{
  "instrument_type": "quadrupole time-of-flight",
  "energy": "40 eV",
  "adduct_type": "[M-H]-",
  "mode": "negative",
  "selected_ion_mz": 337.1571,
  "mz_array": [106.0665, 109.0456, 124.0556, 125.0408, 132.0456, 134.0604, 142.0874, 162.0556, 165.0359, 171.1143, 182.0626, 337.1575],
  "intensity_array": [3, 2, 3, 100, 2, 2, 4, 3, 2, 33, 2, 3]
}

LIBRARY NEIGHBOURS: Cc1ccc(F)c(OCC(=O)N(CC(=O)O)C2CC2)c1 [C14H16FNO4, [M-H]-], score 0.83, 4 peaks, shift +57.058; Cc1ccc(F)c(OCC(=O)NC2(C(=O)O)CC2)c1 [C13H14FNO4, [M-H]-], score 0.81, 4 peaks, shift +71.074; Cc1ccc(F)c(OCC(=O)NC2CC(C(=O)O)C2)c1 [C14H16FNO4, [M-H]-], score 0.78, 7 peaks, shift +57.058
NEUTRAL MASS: 338.1642
CANDIDATE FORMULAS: C17H23FN2O4 (+0.6 ppm), C15H28F2N2S2 (-5.4 ppm), C12H26N4O5S (+5.9 ppm); 43 CHNOPSFCl formulas within 10 ppm
FORMULA: C17H23FN2O4
PRECURSOR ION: C17H22FN2O4-
GROUPS: carboxylic acid; amide; tertiary amine; benzene ring; piperidine; aryl fluoride
SMILES: Cc1ccc(F)c(OCC(=O)N2CCC(N(C)CC(=O)O)CC2)c1
